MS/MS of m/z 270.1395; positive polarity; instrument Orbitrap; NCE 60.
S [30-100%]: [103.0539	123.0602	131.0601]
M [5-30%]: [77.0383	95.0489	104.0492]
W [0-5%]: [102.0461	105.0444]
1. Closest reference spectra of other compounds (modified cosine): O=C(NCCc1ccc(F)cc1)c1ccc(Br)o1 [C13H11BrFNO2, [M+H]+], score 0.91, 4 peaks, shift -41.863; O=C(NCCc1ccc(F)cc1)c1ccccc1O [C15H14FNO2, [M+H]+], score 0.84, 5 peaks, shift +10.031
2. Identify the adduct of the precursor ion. [M+H]+
3. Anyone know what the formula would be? C16H16FN3
4. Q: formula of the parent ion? C16H17FN3+
5. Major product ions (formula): 131.0601 C8H7N2+; 123.0602 C8H8F+; 104.0492 C7H6N+; 103.0539 C8H7+; 77.0383 C6H5+
6. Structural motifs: secondary amine, benzene ring, pyrazole, aryl fluoride
7. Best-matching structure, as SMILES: CC(NCc1ccc2cn[nH]c2c1)c1ccccc1F
